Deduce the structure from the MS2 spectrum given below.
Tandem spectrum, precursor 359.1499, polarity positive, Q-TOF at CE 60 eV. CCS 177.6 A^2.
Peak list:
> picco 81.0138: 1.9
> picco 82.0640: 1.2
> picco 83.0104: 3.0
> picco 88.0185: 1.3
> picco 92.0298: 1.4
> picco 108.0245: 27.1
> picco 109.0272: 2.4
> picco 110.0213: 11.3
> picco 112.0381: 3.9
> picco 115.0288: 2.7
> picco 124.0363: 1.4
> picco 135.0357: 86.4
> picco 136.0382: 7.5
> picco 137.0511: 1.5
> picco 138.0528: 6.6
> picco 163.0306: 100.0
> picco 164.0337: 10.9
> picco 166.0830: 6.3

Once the [M+H]+ adduct is accounted for, M = 359.1499 - 1.0073 = 358.1426 Da.
77 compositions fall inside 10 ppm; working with C16H18F4N4O (+2.7 ppm; RDBE 8).
Annotated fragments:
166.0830 C7H11F3N+, loss of C9H8FN3O
163.0306 C8H4FN2O+, loss of C8H15F3N2
138.0528 C5H7F3N+, loss of C11H12FN3O
135.0357 C7H4FN2+, loss of C9H15F3N2O
112.0381 C3H5F3N+, loss of C13H14FN3O
110.0213 C3H3F3N+, loss of C13H16FN3O
Hence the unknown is CN(C(=O)c1ccc2[nH]cnc2c1F)C1CCN(CC(F)(F)F)CC1, corresponding to C16H18F4N4O.
